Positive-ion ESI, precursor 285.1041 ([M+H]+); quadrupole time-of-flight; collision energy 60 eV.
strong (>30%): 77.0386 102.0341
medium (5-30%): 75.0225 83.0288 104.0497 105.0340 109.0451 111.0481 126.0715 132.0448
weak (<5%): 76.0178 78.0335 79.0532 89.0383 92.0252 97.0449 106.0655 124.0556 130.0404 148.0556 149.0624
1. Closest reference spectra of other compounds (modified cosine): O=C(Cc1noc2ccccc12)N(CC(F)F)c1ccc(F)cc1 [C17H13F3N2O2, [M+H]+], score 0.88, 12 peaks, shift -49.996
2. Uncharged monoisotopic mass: 284.0961
3. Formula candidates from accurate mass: C18H17ClO (+0.1 ppm), C16H13FN2O2 (+2.5 ppm), C15H18ClFO2 (-3.9 ppm), C11H22ClO4P (+8.4 ppm); 30 CHNOPSFCl formulas within 10 ppm
4. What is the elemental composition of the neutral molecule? C16H13FN2O2
5. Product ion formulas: 111.0481 C6H6FN+; 102.0341 C7H4N+; 77.0386 C6H5+
6. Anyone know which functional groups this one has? amide, benzene ring, aryl fluoride
7. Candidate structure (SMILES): c1(CC(=O)Nc2ccc(C)c(F)c2)noc2ccccc12
